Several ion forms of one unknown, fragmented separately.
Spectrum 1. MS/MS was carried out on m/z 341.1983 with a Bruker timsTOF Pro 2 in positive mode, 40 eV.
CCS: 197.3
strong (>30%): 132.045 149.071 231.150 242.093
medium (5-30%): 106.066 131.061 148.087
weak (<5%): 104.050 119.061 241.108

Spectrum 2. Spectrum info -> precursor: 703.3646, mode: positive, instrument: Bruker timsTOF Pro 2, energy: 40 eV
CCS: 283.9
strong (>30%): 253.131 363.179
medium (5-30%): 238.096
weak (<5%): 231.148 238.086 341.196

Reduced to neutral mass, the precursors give 340.1910 from 341.1983 as [M+H]+; 340.1877 from 703.3646 as [2M+Na]+.
What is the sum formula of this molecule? C19H24N4O2
Exercise: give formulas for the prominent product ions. from the [M+H]+ precursor, 242.093 C13H12N3O2+; 231.150 C14H19N2O+; 149.071 C8H9N2O+; 132.045 C8H6NO+; 106.066 C7H8N+
Structure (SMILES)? O=C(NC1CCCCC1)c1ccc(NCc2noc(C3CC3)n2)cc1
